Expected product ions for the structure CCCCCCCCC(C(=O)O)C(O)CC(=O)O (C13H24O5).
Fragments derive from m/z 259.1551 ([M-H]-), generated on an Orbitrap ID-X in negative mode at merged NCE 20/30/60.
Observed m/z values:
                 Ion m/z    RelativeIntensity (%)                    label
==========================================================================
                  41.003                      7.3                    C2HO-
                  43.019                     13.7                   C2H3O-
                  59.014                      2.6                  C2H3O2-
                  87.008                     10.7                  C3H3O3-
                 155.144                     17.1                 C10H19O-
                 171.139                     14.7                C10H19O2-
                 197.154                    100.0                C12H21O2-
                 259.154                     20.5                C13H23O5-
